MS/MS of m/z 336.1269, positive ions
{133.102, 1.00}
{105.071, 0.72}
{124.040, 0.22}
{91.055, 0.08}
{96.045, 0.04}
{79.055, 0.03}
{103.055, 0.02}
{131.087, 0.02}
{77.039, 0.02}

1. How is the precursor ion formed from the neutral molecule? [M+H]+
2. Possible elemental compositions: C17H19ClFN3O (-1.3 ppm), C17H21NO4S (+1.5 ppm), C14H19F2NO6 (+4.7 ppm), C12H21F4NO3S (+5.4 ppm), C11H21ClF3N3O3 (-8.1 ppm); 59 CHNOPSFCl formulas within 10 ppm
3. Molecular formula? C17H21NO4S
4. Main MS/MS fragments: 133.102 C10H13+; 124.040 C6H6NO2+; 105.071 C8H9+; 96.045 C5H6NO+; 91.055 C7H7+
5. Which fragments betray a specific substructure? 91.055 = benzyl/tropylium, 77.039 = phenyl
6. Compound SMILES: CCc1ccc(C(C)NC(=O)c2ccc(CS(C)(=O)=O)o2)cc1
7. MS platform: Bruker timsTOF Pro 2
8. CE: 40 eV
9. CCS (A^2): 182.6
